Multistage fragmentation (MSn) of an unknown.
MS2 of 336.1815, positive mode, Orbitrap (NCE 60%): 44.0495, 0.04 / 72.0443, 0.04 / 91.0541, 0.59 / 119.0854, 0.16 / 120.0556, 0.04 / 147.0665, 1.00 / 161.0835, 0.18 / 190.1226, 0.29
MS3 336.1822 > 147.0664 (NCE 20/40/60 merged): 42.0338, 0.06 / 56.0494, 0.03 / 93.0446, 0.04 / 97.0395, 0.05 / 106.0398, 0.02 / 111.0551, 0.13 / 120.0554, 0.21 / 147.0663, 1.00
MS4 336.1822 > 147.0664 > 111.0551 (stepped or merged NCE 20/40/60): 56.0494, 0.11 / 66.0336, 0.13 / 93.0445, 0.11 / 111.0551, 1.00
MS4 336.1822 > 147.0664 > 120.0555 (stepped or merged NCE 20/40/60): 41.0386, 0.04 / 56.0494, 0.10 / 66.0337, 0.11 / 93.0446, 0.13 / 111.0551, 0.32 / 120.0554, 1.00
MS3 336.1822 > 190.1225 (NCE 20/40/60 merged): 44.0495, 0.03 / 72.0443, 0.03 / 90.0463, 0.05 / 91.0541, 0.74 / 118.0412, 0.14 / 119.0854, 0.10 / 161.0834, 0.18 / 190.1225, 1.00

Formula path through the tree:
C19H22N5O+ -(C12H15NO)-> C7H7N4+ -(CHN)-> C6H6N3+
C19H22N5O+ -(C7H6N4)-> C12H16NO+
adduct	[M+H]+
formula	C19H21N5O
smiles	CCC(C(=O)NCCn1ccnc1-c1ncccn1)c1ccccc1
